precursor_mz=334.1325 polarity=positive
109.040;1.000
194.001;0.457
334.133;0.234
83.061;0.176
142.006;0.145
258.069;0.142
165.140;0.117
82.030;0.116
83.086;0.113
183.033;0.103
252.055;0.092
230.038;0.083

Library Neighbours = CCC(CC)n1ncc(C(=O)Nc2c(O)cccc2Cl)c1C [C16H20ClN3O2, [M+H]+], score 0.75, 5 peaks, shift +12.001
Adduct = [M+H]+
Formula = C17H20ClN3O2
Precursor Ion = C17H21ClN3O2+
Fragments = 165.140 C10H17N2+, 142.006 C6H5ClNO+, 109.040 C5H5N2O+, 83.086 C6H11+, 83.061 C4H7N2+
Rdbe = 9
Smiles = Cn1cc(C(=O)Nc2ccc(Cl)cc2O)c(C2CCCCC2)n1
Instrument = Bruker timsTOF Pro 2
Collision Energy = 40 eV
Ccs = 187.3
